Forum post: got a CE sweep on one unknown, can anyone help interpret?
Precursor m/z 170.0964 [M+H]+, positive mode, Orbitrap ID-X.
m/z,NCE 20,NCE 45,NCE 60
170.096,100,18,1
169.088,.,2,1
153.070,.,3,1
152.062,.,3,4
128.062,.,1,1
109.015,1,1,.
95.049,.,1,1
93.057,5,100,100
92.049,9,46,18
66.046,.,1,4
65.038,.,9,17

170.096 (C12H12N+) rules the low-energy spectrum, and 93.057 (C6H7N+) rules the high-energy one.
Formula: C12H11N
Class: Benzenoids > Benzene and substituted derivatives
Smiles: c1ccccc1Nc1ccccc1
Name: Diphenylamine
